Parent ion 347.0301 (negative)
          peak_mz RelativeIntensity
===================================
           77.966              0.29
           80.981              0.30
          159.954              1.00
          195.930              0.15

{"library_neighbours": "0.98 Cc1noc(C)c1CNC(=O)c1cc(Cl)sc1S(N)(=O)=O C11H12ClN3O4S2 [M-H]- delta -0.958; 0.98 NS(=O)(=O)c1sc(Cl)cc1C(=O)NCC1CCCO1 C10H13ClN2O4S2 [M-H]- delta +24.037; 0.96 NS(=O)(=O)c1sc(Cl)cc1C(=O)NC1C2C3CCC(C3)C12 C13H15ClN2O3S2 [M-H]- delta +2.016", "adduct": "[M-H]-", "candidate_formulas": "C13H17ClN2O3S2 (+1.3 ppm), C9H16ClF2N4O2PS (-4.1 ppm), C14H12N4O3S2 (+6.6 ppm); 139 CHNOPSFCl formulas within 10 ppm", "formula": "C13H17ClN2O3S2", "rdbe": "6", "smiles": "NS(=O)(=O)c1sc(Cl)cc1C(=O)NCCC1=CCCCC1", "instrument": "Bruker timsTOF Pro 2", "collision_energy": "40 eV", "ccs": "174.9"}
